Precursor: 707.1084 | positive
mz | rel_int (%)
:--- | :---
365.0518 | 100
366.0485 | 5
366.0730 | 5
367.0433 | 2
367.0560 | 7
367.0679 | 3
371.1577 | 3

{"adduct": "[2M+Na]+", "neutral_mass": "342.0609", "formula": "C16H14N4OS2", "instrument": "Bruker timsTOF Pro 2", "collision_energy": "20/40 eV combined"}
